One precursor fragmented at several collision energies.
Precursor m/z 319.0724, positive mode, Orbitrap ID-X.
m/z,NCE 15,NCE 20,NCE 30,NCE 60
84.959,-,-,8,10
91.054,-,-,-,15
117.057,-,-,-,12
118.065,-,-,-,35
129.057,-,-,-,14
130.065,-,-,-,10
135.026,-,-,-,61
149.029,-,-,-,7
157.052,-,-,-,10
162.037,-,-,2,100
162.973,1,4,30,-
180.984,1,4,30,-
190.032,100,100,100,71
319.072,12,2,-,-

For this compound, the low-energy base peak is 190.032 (C10H8NOS+) and the high-energy base peak is 162.037 (C9H8NS+).
So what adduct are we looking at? [M+H]+
Which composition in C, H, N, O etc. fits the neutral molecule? C13H13F3N2O2S
Canonical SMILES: Cc1ccc(-c2c[nH]cc2C(=O)NCC(O)C(F)(F)F)s1
